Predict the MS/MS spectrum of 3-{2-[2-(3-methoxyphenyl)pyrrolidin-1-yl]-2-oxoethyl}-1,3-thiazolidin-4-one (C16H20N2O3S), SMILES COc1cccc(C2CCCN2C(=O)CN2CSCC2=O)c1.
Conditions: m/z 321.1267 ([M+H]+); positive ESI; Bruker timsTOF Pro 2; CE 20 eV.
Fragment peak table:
Mass	Abund	Ion
88.023	0.05	C3H6NS+
116.017	0.28	C4H6NOS+
144.012	0.57	C5H6NO2S+
161.096	0.20	C11H13O+
178.123	1.00	C11H16NO+
247.145	0.07	C14H19N2O2+
321.127	0.33	C16H21N2O3S+
Collision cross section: 169.6
